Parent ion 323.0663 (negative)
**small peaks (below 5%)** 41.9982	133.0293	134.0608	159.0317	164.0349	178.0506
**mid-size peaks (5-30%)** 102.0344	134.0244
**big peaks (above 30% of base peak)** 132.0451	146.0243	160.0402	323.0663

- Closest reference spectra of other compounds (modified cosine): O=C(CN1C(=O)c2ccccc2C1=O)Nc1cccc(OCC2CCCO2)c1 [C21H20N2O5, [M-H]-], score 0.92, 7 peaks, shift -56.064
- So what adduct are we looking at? [M-H]-
- Which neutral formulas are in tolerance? C9H17Cl2F3N4O (+1.3 ppm), C17H12N2O5 (-3.2 ppm), C10H17F4O5P (-4.3 ppm), C23H10F2 (-4.6 ppm), C8H14F2N8S2 (-4.7 ppm); 43 CHNOPSFCl formulas within 5 ppm
- Composition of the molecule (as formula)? C17H12N2O5
- Peak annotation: 160.0402 C9H6NO2-; 146.0243 C8H4NO2-; 134.0244 C7H4NO2-; 132.0451 C8H6NO-; 102.0344 C7H4N-
- Structural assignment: O=C(CN1C(=O)c2ccccc2C1=O)Nc1ccc2c(c1)OCO2
- MS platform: Orbitrap ID-X
- CE: stepped or merged NCE 20/30/60
